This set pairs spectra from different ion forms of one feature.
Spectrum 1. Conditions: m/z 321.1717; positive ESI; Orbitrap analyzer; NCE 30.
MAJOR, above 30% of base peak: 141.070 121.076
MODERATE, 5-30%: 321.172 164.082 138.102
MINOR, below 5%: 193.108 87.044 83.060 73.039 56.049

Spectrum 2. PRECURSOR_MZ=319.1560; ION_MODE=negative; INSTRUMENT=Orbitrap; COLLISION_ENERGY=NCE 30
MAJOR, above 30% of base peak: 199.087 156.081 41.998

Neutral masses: 320.1644 from 321.1717 as [M+H]+, 320.1633 from 319.1560 as [M-H]-.
Formula: C19H20N4O
Fragments: from the [M+H]+ precursor, 164.082 C8H10N3O+, 141.070 C11H9+, 138.102 C7H12N3+, 121.076 C7H9N2+, 73.039 C2H5N2O+
Smiles: c1(CNC(=O)NC2CCn3nccc3C2)cccc2ccccc12
